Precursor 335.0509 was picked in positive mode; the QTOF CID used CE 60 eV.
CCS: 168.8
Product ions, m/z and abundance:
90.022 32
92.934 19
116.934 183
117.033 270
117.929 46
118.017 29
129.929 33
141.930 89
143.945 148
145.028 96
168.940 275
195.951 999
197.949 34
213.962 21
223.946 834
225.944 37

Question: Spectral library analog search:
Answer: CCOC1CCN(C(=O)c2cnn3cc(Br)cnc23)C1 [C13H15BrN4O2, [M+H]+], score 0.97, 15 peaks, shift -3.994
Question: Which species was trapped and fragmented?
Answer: [M+H]+
Question: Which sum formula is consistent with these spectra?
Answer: C14H15BrN4O
Question: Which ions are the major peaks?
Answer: 223.946 C7H3BrN3O+; 195.951 C6H3BrN3+; 145.028 C7H3N3O+
Question: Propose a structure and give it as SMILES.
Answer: O=C(NCC1CC=CCC1)c1cnn2cc(Br)cnc12
Question: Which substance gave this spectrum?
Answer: 6-bromo-N-[(cyclohex-3-en-1-yl)methyl]pyrazolo[1,5-a]pyrimidine-3-carboxamide
